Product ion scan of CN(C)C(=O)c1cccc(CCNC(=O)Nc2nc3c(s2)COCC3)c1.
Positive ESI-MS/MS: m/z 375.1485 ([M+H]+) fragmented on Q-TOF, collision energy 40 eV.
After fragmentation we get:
72.0446   6 / 97.0114   4 / 103.0550   3 / 120.0812   2 / 127.0331   74 / 129.0291   4 / 129.0486   3 / 131.0499   24 /
133.0655   12 / 139.0332   22 / 148.0764   100 / 153.0125   21 / 157.0440   88 / 159.0401   5 / 174.0557   28 / 176.1078   71 /
183.0231   65 / 185.0200   3 / 193.1341   20 / 219.1129   20
Collision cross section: 184.4
